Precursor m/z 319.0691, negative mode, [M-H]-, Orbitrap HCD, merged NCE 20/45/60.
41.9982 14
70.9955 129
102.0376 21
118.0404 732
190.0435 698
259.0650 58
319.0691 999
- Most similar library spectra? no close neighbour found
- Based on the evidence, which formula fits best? C14H16N4OS2
- Formula, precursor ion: C14H15N4OS2-
- Main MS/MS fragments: 259.0650 C12H11N4OS-, 190.0435 C9H8N3S-, 70.9955 C3H3S-
- Groups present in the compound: amide, thioether, pyridine, thiazole
- What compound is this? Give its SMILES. Cc1nc(Nc2ccccn2)sc1C(=O)N1CCSCC1
- Chemical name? N-[4-METHYL-5-(THIOMORPHOLINE-4-CARBONYL)-1,3-THIAZOL-2-YL]PYRIDIN-2-AMINE
